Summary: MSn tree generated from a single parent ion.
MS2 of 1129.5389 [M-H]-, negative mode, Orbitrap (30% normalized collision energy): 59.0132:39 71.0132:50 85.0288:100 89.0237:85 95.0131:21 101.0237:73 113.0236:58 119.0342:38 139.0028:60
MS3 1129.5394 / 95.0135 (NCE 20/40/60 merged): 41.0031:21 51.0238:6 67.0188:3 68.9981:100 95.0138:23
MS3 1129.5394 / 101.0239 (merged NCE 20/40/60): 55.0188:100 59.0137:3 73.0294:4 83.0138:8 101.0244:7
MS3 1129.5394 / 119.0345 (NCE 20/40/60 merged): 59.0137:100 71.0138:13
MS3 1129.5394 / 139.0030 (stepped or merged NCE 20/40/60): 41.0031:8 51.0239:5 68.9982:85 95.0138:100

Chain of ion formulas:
C55H85O24-, minus C50H82O22 gives C5H3O2-
C55H85O24-, minus C51H80O21 gives C4H5O3-
C55H85O24-, minus C51H78O20 gives C4H7O4-
formula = C55H86O24
class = Terpene glycosides
smiles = CC=C(C)C(=O)OC1C(OC(C)=O)C2(CO)C(O)CC3(C)C(=CCC4C5(C)CCC(OC6OC(C(=O)O)C(OC7OC(CO)C(O)C(O)C7O)C(O)C6OC6OC(CO)C(O)C(O)C6O)C(C)(CO)C5CCC43C)C2CC1(C)C
name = beta-Escin
